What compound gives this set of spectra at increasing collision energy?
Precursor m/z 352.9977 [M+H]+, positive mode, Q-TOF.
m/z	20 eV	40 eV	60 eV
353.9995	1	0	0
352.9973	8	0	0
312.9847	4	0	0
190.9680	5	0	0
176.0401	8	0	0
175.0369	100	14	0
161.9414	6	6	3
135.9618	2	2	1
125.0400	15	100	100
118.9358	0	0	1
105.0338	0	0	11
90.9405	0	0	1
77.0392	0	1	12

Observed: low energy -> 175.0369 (C8H6F3O+) base peak; high energy -> 125.0400 (C7H6FO+) base peak.
{"formula": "C12H8ClF3N2O3S", "smiles": "O=C(NCc1ccc(OC(F)F)c(F)c1)c1snc(O)c1Cl", "name": "4-chloro-N-{[4-(difluoromethoxy)-3-fluorophenyl]methyl}-3-hydroxy-1,2-thiazole-5-carboxamide"}
